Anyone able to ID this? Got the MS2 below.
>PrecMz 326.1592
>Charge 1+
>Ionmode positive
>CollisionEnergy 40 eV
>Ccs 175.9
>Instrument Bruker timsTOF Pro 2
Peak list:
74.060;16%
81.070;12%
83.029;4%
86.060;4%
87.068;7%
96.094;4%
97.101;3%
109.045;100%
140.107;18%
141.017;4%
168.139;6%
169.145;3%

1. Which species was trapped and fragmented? [M+H]+
2. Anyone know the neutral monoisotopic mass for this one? 325.1512
3. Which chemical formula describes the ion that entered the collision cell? C17H25FNO2S+
4. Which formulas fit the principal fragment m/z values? 168.139 C10H18NO+, 141.017 C7H6FS+, 140.107 C8H14NO+, 109.045 C7H6F+, 96.094 C7H12+, 87.068 C4H9NO+, 81.070 C6H9+, 74.060 C3H8NO+
5. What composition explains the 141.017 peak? C7H6FS+
6. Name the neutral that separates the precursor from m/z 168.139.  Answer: C7H7FOS
7. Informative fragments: 109.045 = fluorobenzyl
8. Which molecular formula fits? C17H24FNO2S
9. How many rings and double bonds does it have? 6
10. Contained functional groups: amide, benzene ring, aryl fluoride
11. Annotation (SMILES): CC(C(=O)NCC1CCCCC1)S(=O)Cc1ccccc1F
